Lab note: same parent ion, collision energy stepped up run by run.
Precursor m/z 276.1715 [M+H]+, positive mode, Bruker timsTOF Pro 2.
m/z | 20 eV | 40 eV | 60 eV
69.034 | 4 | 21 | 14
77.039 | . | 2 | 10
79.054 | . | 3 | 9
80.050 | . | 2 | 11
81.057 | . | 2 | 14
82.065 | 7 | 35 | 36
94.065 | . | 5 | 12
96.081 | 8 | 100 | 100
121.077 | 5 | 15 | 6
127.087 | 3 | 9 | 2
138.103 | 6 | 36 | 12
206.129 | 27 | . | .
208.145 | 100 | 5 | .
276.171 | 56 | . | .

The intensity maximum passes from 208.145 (C11H18N3O+) at low energy to 96.081 (C6H10N+) at high energy.
Fragments: 208.145 C11H18N3O+, 206.129 C11H16N3O+, 138.103 C7H12N3+, 121.077 C7H9N2+, 96.081 C6H10N+, 94.065 C6H8N+, 82.065 C5H8N+, 81.057 C5H7N+
Formula: C15H21N3O2
Smiles: CC(C)c1nnc(C23CCC2CCN3C(=O)C2CC2)o1
